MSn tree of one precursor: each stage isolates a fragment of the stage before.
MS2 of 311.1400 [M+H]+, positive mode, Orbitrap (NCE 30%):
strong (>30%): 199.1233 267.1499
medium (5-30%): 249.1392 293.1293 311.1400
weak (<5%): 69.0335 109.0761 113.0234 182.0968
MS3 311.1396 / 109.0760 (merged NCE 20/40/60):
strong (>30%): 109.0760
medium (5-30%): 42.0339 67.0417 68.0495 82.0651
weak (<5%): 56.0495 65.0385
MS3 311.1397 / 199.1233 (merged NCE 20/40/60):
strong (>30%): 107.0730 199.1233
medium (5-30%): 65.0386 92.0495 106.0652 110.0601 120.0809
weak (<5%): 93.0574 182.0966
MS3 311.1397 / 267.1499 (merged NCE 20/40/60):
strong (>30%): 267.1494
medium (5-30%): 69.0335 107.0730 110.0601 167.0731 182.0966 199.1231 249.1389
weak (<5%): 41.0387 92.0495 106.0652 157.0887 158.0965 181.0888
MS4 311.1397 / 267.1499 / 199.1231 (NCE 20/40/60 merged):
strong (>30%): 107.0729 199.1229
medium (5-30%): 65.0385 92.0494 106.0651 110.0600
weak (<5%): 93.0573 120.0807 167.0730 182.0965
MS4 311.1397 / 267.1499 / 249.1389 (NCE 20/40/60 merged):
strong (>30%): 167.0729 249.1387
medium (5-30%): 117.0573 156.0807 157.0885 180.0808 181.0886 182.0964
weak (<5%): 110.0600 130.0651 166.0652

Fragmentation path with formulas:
C18H19N2O3+, minus C5H4O3 gives C13H15N2+
C18H19N2O3+, minus CO2 gives C17H19N2O+, minus C4H4O gives C13H15N2+
C18H19N2O3+, minus CO2 gives C17H19N2O+, minus H2O gives C17H17N2+
Provide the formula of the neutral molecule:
C18H18N2O3
Structure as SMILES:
Cc1ccc(Cc2ccccn2)cc1NC(=O)C1(C(=O)O)CC1
